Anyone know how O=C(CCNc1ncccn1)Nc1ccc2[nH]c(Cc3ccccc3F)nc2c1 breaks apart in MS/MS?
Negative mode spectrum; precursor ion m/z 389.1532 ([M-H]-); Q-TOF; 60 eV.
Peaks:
strong (>30%): 219.0805 220.0876 [C14H10N3-]
medium (5-30%): 94.0411 [C4H4N3-] 131.0491
weak (<5%): 193.0782 246.0665 [C15H8N3O-]
Ion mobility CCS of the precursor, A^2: 199.6
